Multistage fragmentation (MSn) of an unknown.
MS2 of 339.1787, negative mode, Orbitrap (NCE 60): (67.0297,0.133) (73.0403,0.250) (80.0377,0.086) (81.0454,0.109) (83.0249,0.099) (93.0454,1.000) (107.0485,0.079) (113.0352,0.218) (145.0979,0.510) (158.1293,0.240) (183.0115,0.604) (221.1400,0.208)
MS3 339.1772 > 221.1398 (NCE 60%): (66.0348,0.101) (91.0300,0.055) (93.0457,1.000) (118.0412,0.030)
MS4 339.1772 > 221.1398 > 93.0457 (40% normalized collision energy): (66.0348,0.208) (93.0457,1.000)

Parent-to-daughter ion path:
C14H23N6O4- -(C3H6N2O3)-> C11H17N4O- -(C6H12N2O)-> C5H5N2-
Q: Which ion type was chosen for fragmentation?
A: [M-H]-
Q: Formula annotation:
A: C14H24N6O4
Q: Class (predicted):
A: Carboxylic acids and derivatives / Amino acids, peptides, and analogues
Q: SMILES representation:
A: NCCCCC(NC(=O)C(Cc1cnc[nH]1)NC(=O)CN)C(=O)O
Q: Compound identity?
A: Glycylhistidyllysine
